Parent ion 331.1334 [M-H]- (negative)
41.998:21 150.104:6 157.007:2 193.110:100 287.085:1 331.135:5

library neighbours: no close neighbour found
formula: C17H21ClN4O
fragments: 193.110 C9H13N4O-, 150.104 C8H12N3-, 41.998 CNO-
diagnostic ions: 41.998 = cyanate
groups: amide, tertiary amine, benzene ring, pyrrolidine, pyrazole, aryl chloride
smiles: c1(C(=O)NCCc2ccc(Cl)cc2)cc(C2CCCN2C)[nH]n1
instrument: Orbitrap ID-X
collision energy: NCE 30%
